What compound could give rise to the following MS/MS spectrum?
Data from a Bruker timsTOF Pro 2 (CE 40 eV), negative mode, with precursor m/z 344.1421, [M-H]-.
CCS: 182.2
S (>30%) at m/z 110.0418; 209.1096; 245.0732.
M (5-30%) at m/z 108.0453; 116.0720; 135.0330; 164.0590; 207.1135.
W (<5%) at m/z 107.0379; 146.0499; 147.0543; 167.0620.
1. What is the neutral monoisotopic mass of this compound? 345.1489
2. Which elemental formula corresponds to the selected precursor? C18H19FN3O3-
3. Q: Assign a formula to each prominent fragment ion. 209.1096 C11H14FN2O-; 207.1135 C11H15N2O2-; 164.0590 C8H8N2O2-; 135.0330 C7H5NO2-; 110.0418 C6H5FN-; 108.0453 C6H6NO-; 107.0379 C6H5NO-
4. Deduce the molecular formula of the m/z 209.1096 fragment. C11H14FN2O-
5. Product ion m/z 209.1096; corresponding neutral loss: C7H5NO2
6. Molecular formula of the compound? C18H20FN3O3
7. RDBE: 10
8. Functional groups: amide; benzene ring; pyridine; aryl fluoride
9. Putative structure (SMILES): Cc1ccc(C(=O)N(CC(=O)Nc2ccc(F)cc2)C(C)C)c(=O)[nH]1
